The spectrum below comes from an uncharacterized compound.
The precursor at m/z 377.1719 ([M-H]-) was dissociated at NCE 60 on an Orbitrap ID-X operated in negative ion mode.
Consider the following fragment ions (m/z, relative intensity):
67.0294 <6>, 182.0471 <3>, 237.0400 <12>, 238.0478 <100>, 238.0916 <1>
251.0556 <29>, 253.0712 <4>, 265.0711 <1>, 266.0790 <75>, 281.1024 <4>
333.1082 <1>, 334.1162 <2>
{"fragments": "266.0790 C14H10N4O2-; 251.0556 C13H7N4O2-; 67.0294 C3H3N2-", "formula": "C20H22N6O2", "groups": "amide, methoxy, benzene ring, indole, pyrazole", "smiles": "CCn1nccc1C(=O)Nc1cc(-c2cc3c(OC)cccc3n2CC)[nH]n1"}
